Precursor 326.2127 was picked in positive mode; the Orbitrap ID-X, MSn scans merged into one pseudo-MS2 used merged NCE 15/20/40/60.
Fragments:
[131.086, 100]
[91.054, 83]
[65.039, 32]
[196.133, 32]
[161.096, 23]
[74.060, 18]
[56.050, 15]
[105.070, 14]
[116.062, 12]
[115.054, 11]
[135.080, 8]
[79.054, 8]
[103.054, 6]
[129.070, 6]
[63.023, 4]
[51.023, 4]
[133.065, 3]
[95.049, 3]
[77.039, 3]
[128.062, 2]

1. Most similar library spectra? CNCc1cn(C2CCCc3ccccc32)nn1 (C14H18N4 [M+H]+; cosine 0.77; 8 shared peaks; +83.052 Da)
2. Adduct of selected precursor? [M+H]+
3. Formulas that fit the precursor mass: C18H28FNO3 (+0.3 ppm), C16H30F3NS (+1.0 ppm), C11H28FN7OS (-1.8 ppm), C21H27NO2 (+3.8 ppm), C13H32ClN5S (-3.9 ppm); 10 CHNOPSFCl formulas within 5 ppm
4. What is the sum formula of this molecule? C21H27NO2
5. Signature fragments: 91.054 = benzyl/tropylium
6. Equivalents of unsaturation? 9
7. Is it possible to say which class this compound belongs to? Tetralins
8. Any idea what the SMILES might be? CCc1ccccc1OCC(O)CNC1CCCc2ccccc21
